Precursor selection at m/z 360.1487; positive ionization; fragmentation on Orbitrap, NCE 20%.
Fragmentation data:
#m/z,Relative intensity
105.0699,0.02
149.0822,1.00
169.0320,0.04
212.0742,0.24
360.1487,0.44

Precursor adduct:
[M+H]+
Neutral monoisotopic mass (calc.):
359.1416
Which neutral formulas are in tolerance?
C13H26FNO7S (+0.1 ppm), C17H21N5O2S (-0.5 ppm), C13H24ClF2N3O4 (-2.6 ppm), C12H24F3N5S2 (-3.1 ppm); 31 CHNOPSFCl formulas within 5 ppm
Q: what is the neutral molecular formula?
C17H21N5O2S
Interpreted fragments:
212.0742 C10H14NO2S+, 169.0320 C8H9O2S+, 149.0822 C7H9N4+
SMILES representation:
Cc1cc2c(NC(C)c3cccc(S(=O)(=O)N(C)C)c3)nccn2n1
